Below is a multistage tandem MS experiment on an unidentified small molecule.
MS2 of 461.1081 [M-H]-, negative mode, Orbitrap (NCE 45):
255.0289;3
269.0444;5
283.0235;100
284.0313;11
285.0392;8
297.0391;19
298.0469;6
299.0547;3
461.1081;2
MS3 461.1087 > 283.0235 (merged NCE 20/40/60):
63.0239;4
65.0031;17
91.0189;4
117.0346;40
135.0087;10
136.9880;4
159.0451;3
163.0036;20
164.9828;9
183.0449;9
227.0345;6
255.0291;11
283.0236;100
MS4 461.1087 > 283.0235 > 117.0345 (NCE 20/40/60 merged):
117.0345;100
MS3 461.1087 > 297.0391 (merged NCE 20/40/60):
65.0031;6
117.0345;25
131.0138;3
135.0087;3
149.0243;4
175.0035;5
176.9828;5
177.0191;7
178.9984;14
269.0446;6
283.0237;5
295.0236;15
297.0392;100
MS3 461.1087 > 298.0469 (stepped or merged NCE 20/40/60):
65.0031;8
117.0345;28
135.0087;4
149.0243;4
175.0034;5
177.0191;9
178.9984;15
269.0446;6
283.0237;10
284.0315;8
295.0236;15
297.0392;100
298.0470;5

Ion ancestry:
C22H21O11- -(C7H14O5)-> C15H7O6-
C22H21O11- -(C6H12O5)-> C16H9O6-
C22H21O11- -(C6H11O5)-> C16H10O6-
{"formula": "C22H22O11", "class": "Flavonoid glycosides", "np_class": "Shikimates and Phenylpropanoids > Flavonoids", "smiles": "COc1c(OC2OC(CO)C(O)C(O)C2O)cc2oc(-c3ccc(O)cc3)cc(=O)c2c1O", "name": "Homoplantaginin", "reported_from": "Salvia rosmarinus, Scutellaria albida, Salvia officinalis and 9 more"}
